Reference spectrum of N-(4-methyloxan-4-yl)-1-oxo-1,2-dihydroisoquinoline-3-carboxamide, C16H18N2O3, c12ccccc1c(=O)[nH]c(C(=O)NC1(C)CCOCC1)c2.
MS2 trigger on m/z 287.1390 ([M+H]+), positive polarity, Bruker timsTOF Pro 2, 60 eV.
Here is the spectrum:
| mz | RelativeIntensity | annotation |
| :-: | :-: | :-: |
| 89.039 | 100 |  |
| 144.045 | 77 | C9H6NO+ |
| 117.034 | 13 |  |
| 81.071 | 2 | C6H9+ |
| 162.056 | 2 |  |
Ion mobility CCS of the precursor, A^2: 165.8
